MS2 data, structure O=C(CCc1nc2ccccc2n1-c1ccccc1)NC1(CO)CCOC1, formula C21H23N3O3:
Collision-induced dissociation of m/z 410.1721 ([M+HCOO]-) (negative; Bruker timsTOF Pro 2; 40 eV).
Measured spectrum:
|m/z|Abund|
|-----|-----|
|221.108|100|
|247.088|83|
|219.092|41|
|364.167|11|
|130.053|10|
CCS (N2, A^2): 199.1
